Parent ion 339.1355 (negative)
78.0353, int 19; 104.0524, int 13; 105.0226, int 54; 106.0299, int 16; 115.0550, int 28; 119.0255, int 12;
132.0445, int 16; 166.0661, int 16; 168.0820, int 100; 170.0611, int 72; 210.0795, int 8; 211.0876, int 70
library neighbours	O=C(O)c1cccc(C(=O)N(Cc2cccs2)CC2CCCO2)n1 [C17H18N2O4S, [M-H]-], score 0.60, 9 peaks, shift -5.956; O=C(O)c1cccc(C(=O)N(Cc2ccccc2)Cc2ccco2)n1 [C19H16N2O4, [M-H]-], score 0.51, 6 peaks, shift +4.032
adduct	[M-H]-
candidate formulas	C19H20N2O4 (+1.4 ppm), C7H20F4N8OS (+3.2 ppm), C14H26FO6P (-6.8 ppm); 64 CHNOPSFCl formulas within 10 ppm
formula	C19H20N2O4
fragments	211.0876 C13H11N2O-, 170.0611 C11H8NO-, 168.0820 C12H10N-
name	6-{benzyl[(oxolan-2-yl)methyl]carbamoyl}pyridine-2-carboxylic acid
smiles	O=C(O)c1cccc(C(=O)N(Cc2ccccc2)CC2CCCO2)n1
instrument	Bruker timsTOF Pro 2
collision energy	40 eV
ccs	186.2
